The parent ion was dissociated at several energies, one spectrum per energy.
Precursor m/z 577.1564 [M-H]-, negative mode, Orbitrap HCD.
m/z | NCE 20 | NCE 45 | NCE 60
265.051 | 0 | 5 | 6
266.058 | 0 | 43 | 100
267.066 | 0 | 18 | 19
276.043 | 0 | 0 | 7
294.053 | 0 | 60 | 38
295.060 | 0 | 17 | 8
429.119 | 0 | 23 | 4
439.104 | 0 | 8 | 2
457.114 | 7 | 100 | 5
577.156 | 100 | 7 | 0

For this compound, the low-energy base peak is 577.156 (C27H29O14-) and the high-energy base peak is 266.058 (C16H10O4-).
What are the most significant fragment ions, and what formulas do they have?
457.114 C23H21O10-; 429.119 C22H21O9-; 295.060 C17H11O5-; 294.053 C17H10O5-; 267.066 C16H11O4-; 266.058 C16H10O4-
Suggest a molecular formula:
C27H30O14
Class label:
Phenylpropanoids and polyketides / Isoflavonoids
Compound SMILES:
O=c1c(-c2ccc(OC3OC(CO)C(O)C(O)C3O)cc2)coc2c(C3OC(CO)C(O)C(O)C3O)c(O)ccc12
